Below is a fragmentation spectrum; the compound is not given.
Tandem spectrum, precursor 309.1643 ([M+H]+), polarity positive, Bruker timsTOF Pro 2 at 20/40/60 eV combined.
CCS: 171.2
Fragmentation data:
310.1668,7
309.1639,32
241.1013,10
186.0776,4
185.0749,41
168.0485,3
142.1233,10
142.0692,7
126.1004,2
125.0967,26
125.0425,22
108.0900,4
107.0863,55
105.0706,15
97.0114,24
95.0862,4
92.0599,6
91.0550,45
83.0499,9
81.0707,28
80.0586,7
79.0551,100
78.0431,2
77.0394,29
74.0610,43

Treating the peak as [M+H]+ leaves a neutral of 309.1643 - 1.0073 = 308.1570 Da.
We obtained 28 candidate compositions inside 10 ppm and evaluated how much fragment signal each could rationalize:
C13H25FN2O3S +0.1 ppm, 40%
C16H24N2O2S +3.8 ppm, 54%
C9H21FN8OS +8.8 ppm, 52%
C16H24N2O2S accounts for the largest share of fragment intensity and is selected (+3.8 ppm, RDBE 6).
Assign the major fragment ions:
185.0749 C8H13N2OS+, loss of C8H12O
125.0967 C8H13O+, loss of C8H12N2OS
107.0863 C8H11+, loss of C8H14N2O2S
97.0114 C5H5S+, loss of C11H20N2O2
91.0550 C7H7+, loss of C9H18N2O2S
81.0707 C6H9+, loss of C10H16N2O2S
79.0551 C6H7+, loss of C10H18N2O2S
77.0394 C6H5+, loss of C10H20N2O2S
74.0610 C3H8NO+, loss of C13H17NOS
Note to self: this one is CC(CNC(=O)NC1CCOC(C2CC2)C1)c1ccsc1, C16H24N2O2S.
